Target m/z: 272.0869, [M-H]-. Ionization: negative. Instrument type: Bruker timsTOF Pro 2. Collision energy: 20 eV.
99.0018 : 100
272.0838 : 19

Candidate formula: C14H15N3OS
In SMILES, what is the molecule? O=C(Nc1nccs1)NC1CCCc2ccccc21
Substance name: 1-(1,2,3,4-tetrahydronaphthalen-1-yl)-3-(1,3-thiazol-2-yl)urea
